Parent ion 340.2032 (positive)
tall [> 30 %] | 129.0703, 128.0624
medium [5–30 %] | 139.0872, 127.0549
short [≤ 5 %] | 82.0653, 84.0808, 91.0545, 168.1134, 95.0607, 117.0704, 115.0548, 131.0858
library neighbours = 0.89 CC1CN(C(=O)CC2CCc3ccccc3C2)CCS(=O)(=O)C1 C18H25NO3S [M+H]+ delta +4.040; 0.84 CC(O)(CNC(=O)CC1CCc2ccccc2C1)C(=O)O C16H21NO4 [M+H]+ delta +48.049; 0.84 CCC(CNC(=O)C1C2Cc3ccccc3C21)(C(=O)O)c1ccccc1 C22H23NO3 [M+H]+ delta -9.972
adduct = [M+H]+
formula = C20H25N3O2
smiles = Cc1noc(C2CCCN(C(=O)CC3CCc4ccccc4C3)C2)n1
instrument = Bruker timsTOF Pro 2
collision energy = 60 eV
ccs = 179.1
